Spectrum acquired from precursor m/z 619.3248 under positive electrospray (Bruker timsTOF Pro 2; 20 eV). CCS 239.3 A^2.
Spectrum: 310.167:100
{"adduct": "[2M+H]+", "formula": "C17H19N5O"}
